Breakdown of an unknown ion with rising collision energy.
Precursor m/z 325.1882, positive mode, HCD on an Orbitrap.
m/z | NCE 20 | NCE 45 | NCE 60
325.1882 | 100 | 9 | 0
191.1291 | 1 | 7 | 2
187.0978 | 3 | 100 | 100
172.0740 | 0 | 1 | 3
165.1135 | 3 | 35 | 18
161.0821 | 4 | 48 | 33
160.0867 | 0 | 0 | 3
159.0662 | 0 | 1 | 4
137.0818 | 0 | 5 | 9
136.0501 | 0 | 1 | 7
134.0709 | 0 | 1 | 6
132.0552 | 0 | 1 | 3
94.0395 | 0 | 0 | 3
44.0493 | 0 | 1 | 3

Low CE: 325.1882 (C16H21N8+) most intense. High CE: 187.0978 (C10H11N4+) most intense.
Adduct	[M+H]+
Fragments	187.0978 C10H11N4+; 165.1135 C8H13N4+; 161.0821 C8H9N4+
Formula	C16H20N8
Smiles	CCNc1nccc(N2CCN(c3nccn4nccc34)CC2)n1
